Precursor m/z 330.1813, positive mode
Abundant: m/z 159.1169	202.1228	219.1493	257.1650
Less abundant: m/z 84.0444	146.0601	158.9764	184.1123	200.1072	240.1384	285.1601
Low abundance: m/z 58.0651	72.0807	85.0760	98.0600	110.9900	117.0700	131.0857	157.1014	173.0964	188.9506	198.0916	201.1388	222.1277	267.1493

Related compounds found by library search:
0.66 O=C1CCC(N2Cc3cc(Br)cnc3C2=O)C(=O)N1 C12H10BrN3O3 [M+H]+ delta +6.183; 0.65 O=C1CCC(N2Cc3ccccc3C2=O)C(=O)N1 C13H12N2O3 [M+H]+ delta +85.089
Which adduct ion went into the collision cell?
[M+H]+
Formula:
C18H23N3O3
Write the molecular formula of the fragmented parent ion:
C18H24N3O3+
Name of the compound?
Lenalidomide-C5-NH2
Write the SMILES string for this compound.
NCCCCCc1cccc2c1CN(C1CCC(=O)NC1=O)C2=O
Which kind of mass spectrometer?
Orbitrap ID-X
Energy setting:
NCE 45%
